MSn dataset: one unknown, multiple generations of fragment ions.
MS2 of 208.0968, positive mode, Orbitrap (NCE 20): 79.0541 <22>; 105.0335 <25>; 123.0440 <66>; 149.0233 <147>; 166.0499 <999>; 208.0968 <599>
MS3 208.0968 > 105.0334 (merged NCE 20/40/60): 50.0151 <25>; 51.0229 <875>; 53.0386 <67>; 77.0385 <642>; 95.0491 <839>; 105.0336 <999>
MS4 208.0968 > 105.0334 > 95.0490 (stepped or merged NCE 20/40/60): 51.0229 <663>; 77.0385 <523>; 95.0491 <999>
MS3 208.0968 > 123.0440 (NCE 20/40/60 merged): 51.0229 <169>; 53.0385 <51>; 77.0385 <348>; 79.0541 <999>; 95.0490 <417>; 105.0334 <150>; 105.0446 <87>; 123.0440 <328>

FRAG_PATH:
C11H14NO3+ -(C4H9NO2)-> C7H5O+
C11H14NO3+ -(C4H7NO)-> C7H7O2+
Adduct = [M+H]+
Formula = C11H13NO3
Smiles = CC(C)NC(=O)c1ccc(C(=O)O)cc1
Name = N-Isopropylterephthalamic acid
